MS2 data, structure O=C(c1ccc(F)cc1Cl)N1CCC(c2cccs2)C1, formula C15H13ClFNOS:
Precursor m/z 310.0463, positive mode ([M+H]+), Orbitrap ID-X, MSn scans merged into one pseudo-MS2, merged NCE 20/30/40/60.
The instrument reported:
High (> 30 %):
310.046, 156.985, 108.984
Mid (5–30 %):
147.001, 137.042, 128.990, 111.024, 94.021, 86.963, 74.015
Low (≤ 5 %):
112.032, 97.010, 93.013
